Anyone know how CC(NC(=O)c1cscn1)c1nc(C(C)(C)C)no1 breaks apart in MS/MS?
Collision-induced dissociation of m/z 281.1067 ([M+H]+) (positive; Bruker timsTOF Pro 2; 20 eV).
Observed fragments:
30-100%: 155.0280 [C6H7N2OS+]
5-30%: 111.9857 [C4H2NOS+] 183.0233 281.1070 [C12H17N4O2S+]
0-5%: 125.1079 [C7H13N2+] 153.1029 [C8H13N2O+] 225.0442 [C8H9N4O2S+]
CCS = 163.4
